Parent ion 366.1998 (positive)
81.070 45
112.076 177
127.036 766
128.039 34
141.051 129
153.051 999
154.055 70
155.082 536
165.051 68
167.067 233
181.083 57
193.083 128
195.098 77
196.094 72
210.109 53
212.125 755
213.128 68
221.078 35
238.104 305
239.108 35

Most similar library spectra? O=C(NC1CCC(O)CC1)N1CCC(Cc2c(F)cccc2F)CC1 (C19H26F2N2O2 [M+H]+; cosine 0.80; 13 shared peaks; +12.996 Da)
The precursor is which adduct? [M+H]+
Monoisotopic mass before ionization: 365.1915
What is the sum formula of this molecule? C19H25F2N3O2
Neutral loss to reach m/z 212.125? C7H10N2O2
Detected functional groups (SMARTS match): lactam; urea; benzene ring; piperidine; aryl fluoride
Any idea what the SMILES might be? CC1(CNC(=O)N2CCC(Cc3cc(F)cc(F)c3)CC2)CCC(=O)N1
Instrument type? Bruker timsTOF Pro 2
Which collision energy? 40 eV
CCS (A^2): 191.7
